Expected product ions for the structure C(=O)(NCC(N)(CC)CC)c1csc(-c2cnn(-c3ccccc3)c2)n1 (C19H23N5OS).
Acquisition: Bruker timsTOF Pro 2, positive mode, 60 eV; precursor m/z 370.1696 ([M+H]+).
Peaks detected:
    pk 104.0504 5
    pk 128.0503 3
    pk 142.0536 3
    pk 143.0517 2
    pk 155.0614 9
    pk 169.0644 48
    pk 175.0338 6
    pk 182.0723 100
    pk 187.0336 2
    pk 194.0721 4
    pk 199.0330 2
    pk 226.0446 33
    pk 254.0393 24
    pk 272.0497 2
